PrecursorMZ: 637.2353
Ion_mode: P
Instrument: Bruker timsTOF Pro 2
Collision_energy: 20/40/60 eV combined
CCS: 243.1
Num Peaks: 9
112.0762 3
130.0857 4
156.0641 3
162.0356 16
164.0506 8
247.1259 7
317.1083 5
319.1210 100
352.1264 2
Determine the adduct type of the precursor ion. [2M+H]+
Which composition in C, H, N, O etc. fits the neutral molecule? C15H15FN4O3
What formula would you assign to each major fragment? 130.0857 C6H12NO2+
Can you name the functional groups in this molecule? carboxylic acid, amide, benzene ring, pyrrolidine, aryl fluoride
Structure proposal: CC1(C(=O)O)CCN(C(=O)c2cn(-c3ccc(F)cc3)nn2)C1
